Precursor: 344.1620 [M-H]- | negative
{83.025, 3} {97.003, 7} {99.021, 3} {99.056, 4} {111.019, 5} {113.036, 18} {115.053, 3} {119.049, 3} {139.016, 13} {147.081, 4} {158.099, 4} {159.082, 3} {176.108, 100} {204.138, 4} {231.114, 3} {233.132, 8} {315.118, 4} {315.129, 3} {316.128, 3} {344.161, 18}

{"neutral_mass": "345.1689", "formula": "C18H23N3O4", "fragments": "204.138 C13H18NO-; 176.108 C11H14NO-; 158.099 C11H12N-; 147.081 C10H11O-; 139.016 C5H3N2O3-; 113.036 C4H5N2O2-; 111.019 C4H3N2O2-; 97.003 C3HN2O2-", "groups": "amide; imide; urea; benzene ring; piperidine", "smiles": "CCOc1ccccc1C1CCN(C(=O)CN2C(=O)CNC2=O)CC1", "instrument": "Bruker timsTOF Pro 2", "collision_energy": "40 eV", "ccs": "182.7"}
